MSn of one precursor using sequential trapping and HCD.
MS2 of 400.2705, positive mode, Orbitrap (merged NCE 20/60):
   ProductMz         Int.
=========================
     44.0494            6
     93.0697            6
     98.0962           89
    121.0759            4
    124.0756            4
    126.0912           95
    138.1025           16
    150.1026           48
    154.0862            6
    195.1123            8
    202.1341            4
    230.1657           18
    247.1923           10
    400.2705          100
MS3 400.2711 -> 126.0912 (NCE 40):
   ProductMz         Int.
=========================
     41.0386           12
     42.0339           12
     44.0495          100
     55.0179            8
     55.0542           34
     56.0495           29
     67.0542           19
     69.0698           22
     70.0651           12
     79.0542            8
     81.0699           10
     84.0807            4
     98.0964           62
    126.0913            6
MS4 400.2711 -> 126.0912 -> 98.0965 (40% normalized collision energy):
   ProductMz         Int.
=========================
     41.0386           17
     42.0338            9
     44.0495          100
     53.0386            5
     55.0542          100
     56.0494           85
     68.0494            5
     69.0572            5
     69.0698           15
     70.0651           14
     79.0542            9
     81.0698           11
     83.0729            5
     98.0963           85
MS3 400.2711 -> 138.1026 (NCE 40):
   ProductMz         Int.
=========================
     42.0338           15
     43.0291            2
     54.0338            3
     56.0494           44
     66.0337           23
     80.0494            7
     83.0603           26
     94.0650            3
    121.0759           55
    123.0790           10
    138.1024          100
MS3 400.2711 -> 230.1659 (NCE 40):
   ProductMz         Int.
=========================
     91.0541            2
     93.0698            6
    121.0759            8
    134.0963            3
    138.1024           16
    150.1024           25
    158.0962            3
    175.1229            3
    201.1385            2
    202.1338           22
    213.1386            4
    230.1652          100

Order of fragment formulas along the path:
C22H34N5O2+ -(C15H22N4O)-> C7H12NO+ -(CO)-> C6H12N+
C22H34N5O2+ -(C15H22N2O2)-> C7H12N3+
C22H34N5O2+ -(C8H14N2O2)-> C14H20N3+
Adduct	[M+H]+
Formula	C22H33N5O2
Smiles	CCc1nc(C)cc(N2CCC3(NC(=O)CN4CCCCCC4=O)CCCC23)n1
